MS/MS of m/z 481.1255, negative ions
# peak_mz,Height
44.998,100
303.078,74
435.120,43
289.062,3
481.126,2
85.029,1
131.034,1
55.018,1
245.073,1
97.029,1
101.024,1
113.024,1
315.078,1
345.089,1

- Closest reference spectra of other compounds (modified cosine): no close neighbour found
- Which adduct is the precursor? [M+HCOO]-
- Which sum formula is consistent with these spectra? C22H25ClO7
- Which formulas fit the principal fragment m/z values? 435.120 C22H24ClO7-; 303.078 C17H16ClO3-
- Proposed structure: CCOc1ccc(Cc2cc(C34OCC(CO)(O3)C(O)C(O)C4O)ccc2Cl)cc1
- Which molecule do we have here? Ertugliflozin
- Which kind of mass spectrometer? Orbitrap ID-X
- Collision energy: NCE 20
